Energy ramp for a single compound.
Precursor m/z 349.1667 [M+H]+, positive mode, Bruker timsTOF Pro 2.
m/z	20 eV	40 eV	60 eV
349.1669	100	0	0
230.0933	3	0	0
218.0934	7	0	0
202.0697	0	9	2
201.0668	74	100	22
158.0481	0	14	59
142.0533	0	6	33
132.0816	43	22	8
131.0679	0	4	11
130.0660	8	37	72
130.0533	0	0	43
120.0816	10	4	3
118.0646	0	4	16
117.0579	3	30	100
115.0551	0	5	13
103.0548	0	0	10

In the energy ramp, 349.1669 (C20H21N4O2+) starts as the base peak and 117.0579 (C8H7N+) ends as it.
1. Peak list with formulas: 201.0668 C11H9N2O2+, 158.0481 C9H6N2O+, 142.0533 C9H6N2+, 132.0816 C9H10N+, 130.0660 C9H8N+, 130.0533 C8H6N2+, 120.0816 C8H10N+, 117.0579 C8H7N+
2. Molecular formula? C20H20N4O2
3. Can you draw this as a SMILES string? COc1ccc(-n2ccc(C(=O)NCC3CC3c3cccnc3)n2)cc1
